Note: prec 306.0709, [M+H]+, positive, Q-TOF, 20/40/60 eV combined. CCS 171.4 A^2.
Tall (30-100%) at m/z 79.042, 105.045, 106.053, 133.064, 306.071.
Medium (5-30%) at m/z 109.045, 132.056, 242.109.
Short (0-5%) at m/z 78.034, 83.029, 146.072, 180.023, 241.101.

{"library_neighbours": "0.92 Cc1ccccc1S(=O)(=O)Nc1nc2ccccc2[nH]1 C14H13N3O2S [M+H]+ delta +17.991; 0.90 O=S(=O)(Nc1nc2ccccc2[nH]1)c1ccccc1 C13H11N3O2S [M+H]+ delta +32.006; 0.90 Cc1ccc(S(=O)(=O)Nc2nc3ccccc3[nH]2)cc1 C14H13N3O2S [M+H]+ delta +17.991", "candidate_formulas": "C14H12FN3O2S (+0.6 ppm), C14H9F6N (-1.0 ppm), C6H11ClF3N7O2 (+7.0 ppm), C16H10F3NO2 (-9.0 ppm), C12H16ClNO6 (-9.8 ppm); 58 CHNOPSFCl formulas within 10 ppm", "formula": "C14H12FN3O2S", "smiles": "O=S(=O)(Cc1ccccc1F)Nc1ccc2[nH]ncc2c1"}
